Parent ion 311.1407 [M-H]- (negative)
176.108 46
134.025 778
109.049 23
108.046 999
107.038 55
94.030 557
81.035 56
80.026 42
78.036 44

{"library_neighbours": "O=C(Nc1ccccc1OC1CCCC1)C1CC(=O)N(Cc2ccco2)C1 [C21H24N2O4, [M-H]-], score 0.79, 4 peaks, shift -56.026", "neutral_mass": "312.1474", "formula": "C18H20N2O3", "precursor_ion": "C18H19N2O3-", "fragments": "176.108 C11H14NO-, 134.025 C7H4NO2-, 108.046 C6H6NO-, 107.038 C6H5NO-, 94.030 C5H4NO-", "smiles": "O=C(Cn1ccccc1=O)Nc1cccc(OC2CCCC2)c1", "instrument": "Bruker timsTOF Pro 2", "collision_energy": "40 eV", "ccs": "184.5"}
